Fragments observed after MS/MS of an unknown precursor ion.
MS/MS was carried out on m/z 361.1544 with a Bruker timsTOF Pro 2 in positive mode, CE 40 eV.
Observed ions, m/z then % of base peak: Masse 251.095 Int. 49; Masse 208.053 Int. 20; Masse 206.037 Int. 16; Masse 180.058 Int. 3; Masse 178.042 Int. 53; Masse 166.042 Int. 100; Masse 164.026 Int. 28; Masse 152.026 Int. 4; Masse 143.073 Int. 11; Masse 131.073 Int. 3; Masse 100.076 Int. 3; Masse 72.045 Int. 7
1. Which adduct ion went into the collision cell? [M+H]+
2. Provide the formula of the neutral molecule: C17H21ClN6O
3. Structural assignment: CN(C)C(=O)CC1CN(Cc2nnnn2C2CC2)c2ccc(Cl)cc21
